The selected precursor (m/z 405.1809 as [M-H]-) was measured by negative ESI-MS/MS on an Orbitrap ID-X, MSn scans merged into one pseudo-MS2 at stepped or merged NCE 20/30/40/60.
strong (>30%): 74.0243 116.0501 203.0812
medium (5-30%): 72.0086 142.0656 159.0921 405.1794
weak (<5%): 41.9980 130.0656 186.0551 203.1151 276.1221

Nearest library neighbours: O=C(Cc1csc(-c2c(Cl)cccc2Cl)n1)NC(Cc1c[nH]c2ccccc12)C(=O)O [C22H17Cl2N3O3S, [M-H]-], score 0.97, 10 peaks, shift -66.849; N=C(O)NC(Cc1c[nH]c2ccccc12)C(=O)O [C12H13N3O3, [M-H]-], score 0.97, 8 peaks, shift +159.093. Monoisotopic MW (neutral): 406.1893. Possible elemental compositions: C19H26F4N2O3 (+0.5 ppm), C13H28F2N4O8 (+1.6 ppm), C24H26N2O4 (-2.7 ppm), C17H31N2O7P (+3.2 ppm), C16H27FN4O7 (+4.4 ppm); 57 CHNOPSFCl formulas within 5 ppm. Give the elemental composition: C24H26N2O4. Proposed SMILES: CC1(C)CCc2cc(CC(=O)NC(Cc3c[nH]c4ccccc34)C(=O)O)ccc2O1. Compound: N-((2,2-dimethyl-3,4-dihydro-2H-1-benzopyran-6-yl)acetyl)-L-tryptophan.
